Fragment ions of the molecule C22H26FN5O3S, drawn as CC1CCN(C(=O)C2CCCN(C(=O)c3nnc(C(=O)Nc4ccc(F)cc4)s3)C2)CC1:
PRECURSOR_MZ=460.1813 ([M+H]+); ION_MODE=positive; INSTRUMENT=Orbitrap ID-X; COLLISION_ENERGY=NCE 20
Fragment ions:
strong (>30%): 100.1119 361.0762 460.1811
medium (5-30%): 153.0479 237.1597
